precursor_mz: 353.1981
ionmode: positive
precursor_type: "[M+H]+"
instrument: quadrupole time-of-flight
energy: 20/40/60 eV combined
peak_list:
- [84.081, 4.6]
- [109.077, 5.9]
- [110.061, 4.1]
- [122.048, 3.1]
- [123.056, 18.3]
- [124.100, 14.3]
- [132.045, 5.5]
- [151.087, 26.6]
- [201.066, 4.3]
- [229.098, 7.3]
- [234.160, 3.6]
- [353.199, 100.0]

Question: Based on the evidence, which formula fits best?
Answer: C20H24N4O2
Question: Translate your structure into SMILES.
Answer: CCn1nc(C)c(C(=O)N2CCC(Oc3ccc(C#N)cc3)CC2)c1C
